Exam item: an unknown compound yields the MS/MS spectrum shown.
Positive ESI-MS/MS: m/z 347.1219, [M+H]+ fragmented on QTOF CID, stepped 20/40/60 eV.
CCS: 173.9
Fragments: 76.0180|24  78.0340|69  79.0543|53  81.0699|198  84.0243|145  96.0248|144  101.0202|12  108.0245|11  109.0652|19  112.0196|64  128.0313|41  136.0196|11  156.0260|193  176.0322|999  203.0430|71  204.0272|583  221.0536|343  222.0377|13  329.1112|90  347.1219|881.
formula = C15H17F3N2O4
groups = carboxylic acid; amide; pyridine; trifluoromethyl
smiles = O=C(NC1CCC(C(=O)O)CC1)c1ncccc1OCC(F)(F)F
